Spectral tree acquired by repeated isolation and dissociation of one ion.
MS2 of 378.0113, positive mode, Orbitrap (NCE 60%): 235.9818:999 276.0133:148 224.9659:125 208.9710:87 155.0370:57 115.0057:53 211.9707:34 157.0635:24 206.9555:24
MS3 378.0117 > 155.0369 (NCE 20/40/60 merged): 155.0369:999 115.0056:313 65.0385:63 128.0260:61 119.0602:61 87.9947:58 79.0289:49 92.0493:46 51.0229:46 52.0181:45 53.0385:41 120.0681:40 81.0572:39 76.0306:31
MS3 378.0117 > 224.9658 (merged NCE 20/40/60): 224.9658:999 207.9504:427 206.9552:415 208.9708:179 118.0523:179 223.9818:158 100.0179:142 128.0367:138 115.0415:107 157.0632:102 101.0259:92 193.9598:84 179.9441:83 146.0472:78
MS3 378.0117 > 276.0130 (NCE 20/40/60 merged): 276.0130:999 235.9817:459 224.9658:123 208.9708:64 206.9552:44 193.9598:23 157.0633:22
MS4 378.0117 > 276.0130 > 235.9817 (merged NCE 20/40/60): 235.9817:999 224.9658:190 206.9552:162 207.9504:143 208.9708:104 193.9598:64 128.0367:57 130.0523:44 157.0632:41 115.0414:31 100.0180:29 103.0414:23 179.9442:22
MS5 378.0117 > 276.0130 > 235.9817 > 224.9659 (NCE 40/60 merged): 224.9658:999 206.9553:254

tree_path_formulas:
C15H14BrClN5+ -(C8H6BrN3)-> C7H8ClN2+
C15H14BrClN5+ -(C3H3ClN2)-> C12H11BrN3+ -(C3H4)-> C9H7BrN3+
Note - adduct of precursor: [M+H]+
Empirical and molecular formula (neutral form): C15H13BrClN5
Inferred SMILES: Clc1cnn(CC2CN(c3ncc4cc(Br)ccc4n3)C2)c1
Name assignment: 6-bromo-2-{3-[(4-chloro-1H-pyrazol-1-yl)methyl]azetidin-1-yl}quinazoline
